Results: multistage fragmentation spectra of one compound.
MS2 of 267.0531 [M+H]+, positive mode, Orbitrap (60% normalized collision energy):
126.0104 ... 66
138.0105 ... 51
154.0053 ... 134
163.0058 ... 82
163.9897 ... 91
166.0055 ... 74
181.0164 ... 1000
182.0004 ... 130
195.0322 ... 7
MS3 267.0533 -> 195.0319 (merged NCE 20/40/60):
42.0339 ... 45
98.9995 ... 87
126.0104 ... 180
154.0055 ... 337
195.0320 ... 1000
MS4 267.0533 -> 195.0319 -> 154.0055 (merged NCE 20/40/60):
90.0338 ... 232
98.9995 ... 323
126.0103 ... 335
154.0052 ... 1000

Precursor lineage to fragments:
C12H12ClN2O3+ -(C3H4O2)-> C9H8ClN2O+ -(C2H3N)-> C7H5ClNO+
Question: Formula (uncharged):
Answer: C12H11ClN2O3
Question: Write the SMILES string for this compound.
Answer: c1c(Cl)ccc2c(=O)n(CC(=O)OCC)cnc12
Question: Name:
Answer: ethyl 2-(7-chloro-4-oxo-3,4-dihydroquinazolin-3-yl)acetate
